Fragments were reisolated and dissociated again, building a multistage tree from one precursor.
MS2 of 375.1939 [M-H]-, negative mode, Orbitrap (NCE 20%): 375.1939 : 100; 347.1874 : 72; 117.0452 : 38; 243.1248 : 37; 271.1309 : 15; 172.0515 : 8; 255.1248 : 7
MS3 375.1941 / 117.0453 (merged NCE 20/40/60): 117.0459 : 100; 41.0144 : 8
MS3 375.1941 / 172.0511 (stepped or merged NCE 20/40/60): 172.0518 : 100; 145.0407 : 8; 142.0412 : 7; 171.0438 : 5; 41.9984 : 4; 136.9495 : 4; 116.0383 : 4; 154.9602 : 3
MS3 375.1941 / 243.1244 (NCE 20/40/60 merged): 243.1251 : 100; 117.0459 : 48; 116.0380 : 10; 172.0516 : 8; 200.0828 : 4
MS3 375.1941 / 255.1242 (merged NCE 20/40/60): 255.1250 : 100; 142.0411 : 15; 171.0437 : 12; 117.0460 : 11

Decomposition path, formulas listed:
C21H23N6O-, minus C8H8N2 gives C13H15N4O-
1. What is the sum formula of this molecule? C21H24N6O
2. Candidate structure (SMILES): O=C(NCC1CCN(CCc2ccccc2)C1)c1ccc(-n2cnnn2)cc1
